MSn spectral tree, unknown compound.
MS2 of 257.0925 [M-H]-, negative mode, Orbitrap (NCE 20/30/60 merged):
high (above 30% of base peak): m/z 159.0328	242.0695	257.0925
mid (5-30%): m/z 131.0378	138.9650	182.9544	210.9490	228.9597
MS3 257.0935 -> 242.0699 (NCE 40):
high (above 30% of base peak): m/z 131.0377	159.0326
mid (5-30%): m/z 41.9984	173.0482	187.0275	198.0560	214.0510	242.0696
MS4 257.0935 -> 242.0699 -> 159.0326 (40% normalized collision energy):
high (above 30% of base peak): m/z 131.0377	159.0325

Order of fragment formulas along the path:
C14H13N2O3- -(CH3)-> C13H10N2O3- -(C4H5NO)-> C9H5NO2-
Molecular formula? C14H14N2O3. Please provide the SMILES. COc1ccc2[nH]c(=O)c(C(=O)NC3CC3)cc2c1.
